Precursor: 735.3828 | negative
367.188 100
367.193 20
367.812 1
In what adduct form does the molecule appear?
[2M-H]-
State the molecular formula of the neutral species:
C19H24N6O2
Which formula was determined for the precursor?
C38H47N12O4-
Which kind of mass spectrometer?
Bruker timsTOF Pro 2
CE:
20 eV
Collision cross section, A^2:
262.4
